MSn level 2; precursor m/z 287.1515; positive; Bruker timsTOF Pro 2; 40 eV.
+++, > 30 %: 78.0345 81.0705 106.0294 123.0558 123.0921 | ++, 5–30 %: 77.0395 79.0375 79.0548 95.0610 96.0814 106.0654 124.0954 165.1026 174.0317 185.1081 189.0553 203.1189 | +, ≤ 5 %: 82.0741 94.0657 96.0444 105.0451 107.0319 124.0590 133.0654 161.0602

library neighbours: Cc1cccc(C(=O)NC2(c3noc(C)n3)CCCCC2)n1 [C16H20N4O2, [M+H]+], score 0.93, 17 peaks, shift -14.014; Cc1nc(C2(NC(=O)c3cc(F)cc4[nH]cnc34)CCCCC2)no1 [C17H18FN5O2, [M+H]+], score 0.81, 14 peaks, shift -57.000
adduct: [M+H]+
formula: C15H18N4O2
smiles: Cc1nc(C2(NC(=O)c3ccccn3)CCCCC2)no1
